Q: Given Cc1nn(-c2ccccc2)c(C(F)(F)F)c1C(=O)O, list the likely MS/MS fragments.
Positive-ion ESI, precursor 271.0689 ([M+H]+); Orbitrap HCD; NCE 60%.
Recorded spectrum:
51.0227; 24 / 77.0382; 32 / 79.0174; 9 / 95.0488; 100 / 105.0444; 26 / 117.0572; 17 / 133.0446; 12 / 140.0493; 11 / 155.0600; 8 / 160.0556; 9 / 166.0462; 10 / 187.0665; 16
